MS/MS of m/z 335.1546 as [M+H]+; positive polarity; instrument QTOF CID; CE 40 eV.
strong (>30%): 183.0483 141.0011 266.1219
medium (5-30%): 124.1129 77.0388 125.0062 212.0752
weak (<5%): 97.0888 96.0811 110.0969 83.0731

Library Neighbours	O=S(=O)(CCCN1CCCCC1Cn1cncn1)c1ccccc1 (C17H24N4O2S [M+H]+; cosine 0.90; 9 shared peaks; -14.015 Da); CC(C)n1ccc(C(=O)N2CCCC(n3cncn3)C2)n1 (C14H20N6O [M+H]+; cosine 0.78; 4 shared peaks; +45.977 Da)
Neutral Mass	334.1463
Formula	C16H22N4O2S
Precursor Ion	C16H23N4O2S+
Fragments	266.1219 C14H20NO2S+; 212.0752 C10H14NO2S+; 183.0483 C9H11O2S+; 141.0011 C6H5O2S+; 125.0062 C6H5OS+; 124.1129 C8H14N+; 97.0888 C6H11N+; 77.0388 C6H5+
Diagnostic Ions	77.0388 = phenyl
Smiles	O=S(=O)(CCCN1CCCC1Cn1cncn1)c1ccccc1
